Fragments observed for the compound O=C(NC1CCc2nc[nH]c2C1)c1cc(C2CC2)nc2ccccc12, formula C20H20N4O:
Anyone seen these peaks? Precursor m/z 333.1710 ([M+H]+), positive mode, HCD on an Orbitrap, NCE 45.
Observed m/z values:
94.065:174[C6H8N+] 104.049:151[C7H6N+] 121.076:999[C7H9N2+] 168.081:176[C12H10N+] 170.097:83[C12H12N+] 196.076:134[C13H10NO+] 213.103:351[C13H13N2O+] 333.171:50[C20H21N4O+]
